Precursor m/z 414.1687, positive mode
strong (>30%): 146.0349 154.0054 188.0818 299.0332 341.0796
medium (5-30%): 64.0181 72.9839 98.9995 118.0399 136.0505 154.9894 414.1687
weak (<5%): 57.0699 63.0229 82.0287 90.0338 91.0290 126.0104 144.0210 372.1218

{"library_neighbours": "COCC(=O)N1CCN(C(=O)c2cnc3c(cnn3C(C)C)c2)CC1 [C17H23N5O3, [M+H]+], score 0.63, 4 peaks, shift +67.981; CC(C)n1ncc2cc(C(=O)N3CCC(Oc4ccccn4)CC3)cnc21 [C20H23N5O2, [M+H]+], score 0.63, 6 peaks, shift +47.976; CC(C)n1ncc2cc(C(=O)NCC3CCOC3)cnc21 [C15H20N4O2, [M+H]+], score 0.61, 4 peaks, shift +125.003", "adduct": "[M+H]+", "neutral_mass": "413.1619", "formula": "C21H24ClN5O2", "smiles": "CC(C)CNC(=O)c1ccc(NC(=O)c2cnc3c(cnn3C(C)C)c2)cc1Cl", "instrument": "Orbitrap ID-X, MSn scans merged into one pseudo-MS2", "collision_energy": "merged NCE 20/30/40/60"}
